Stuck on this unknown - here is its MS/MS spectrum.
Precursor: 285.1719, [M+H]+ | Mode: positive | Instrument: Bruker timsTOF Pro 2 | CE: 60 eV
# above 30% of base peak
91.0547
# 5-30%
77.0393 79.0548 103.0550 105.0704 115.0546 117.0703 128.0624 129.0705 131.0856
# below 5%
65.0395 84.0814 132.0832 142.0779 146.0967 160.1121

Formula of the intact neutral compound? C16H20N4O
SMILES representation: C1CCC(C)(c2ccccc2)CN1C(=O)c1cnnn1C
